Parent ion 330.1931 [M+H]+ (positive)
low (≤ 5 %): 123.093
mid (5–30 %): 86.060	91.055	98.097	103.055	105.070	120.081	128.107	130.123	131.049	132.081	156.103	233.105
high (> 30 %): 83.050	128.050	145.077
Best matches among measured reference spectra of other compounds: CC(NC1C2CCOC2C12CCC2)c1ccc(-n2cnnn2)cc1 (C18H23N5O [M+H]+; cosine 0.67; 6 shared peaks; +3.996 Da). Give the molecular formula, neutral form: C17H23N5O2. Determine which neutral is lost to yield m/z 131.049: C8H17N5O. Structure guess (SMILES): CCN(CC1CCOC1)C(=O)C(Cc1ccccc1)n1cnnn1. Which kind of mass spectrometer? Bruker timsTOF Pro 2. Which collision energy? 40 eV. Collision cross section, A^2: 176.4.
